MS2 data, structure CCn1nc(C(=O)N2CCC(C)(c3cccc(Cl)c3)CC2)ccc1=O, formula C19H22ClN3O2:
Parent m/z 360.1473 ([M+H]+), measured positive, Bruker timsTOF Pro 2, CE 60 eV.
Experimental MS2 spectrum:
| m/z | rel. int. | ion |
|---|---|---|
| 95.014 | 999 |  |
| 95.025 | 284 |  |
| 97.040 | 42 | C4H5N2O+ |
| 102.048 | 56 | C8H6+ |
| 103.055 | 95 | C8H7+ |
| 115.055 | 318 | C9H7+ |
| 116.062 | 309 | C9H8+ |
| 123.020 | 265 | C5H3N2O2+ |
| 128.062 | 89 | C10H8+ |
| 129.070 | 214 | C10H9+ |
| 130.078 | 259 | C10H10+ |
| 139.032 | 75 | C8H8Cl+ |
| 142.079 | 94 | C11H10+ |
| 143.086 | 189 | C11H11+ |
| 151.032 | 362 | C9H8Cl+ |
| 151.051 | 279 | C7H7N2O2+ |
| 165.048 | 43 | C10H10Cl+ |
| 194.074 | 73 | C11H13ClN+ |
| 210.105 | 60 | C12H17ClN+ |
Ion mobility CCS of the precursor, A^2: 188.0
